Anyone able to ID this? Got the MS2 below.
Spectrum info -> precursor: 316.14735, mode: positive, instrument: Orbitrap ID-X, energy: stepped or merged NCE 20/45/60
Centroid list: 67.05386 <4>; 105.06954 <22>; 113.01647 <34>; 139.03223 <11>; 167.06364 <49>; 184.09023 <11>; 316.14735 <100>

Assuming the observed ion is [M+H]+, M is 316.14735 - 1.0073 = 315.1401 Da.
Taking C17H21N3OS from the 15 candidates at 5 ppm (-1.5 ppm error, RDBE 9).
Proposed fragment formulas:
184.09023 C8H14N3S+, loss of C9H8O
167.06364 C8H11N2S+, loss of C9H11NO
139.03223 C6H7N2S+, loss of C11H15NO
113.01647 C4H5N2S+, loss of C13H17NO
105.06954 C8H9+, loss of C9H13N3OS
Give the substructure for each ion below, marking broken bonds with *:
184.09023 *NCC1CCCN1c1nccs1
167.06364 *CC1CCCN1c1nccs1
139.03223 *CCCN(*)c1nccs1
113.01647 *CN(*)c1nccs1
With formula C17H21N3OS, the structure that explains the spectrum is Cc1cccc(CC(=O)NCC2CCCN2c2nccs2)c1.
